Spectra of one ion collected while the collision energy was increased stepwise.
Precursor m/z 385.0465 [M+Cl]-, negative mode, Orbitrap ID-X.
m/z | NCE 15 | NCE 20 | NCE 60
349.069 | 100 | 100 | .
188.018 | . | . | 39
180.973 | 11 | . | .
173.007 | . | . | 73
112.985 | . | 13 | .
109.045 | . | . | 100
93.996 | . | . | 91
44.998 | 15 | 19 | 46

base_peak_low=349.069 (C13H18FN2O4S2-); base_peak_high=109.045 (C7H6F-)
- Elemental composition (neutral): C13H19FN2O4S2
- Suggested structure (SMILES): Cc1ccc(S(=O)(=O)N2CCCC(NS(C)(=O)=O)C2)cc1F
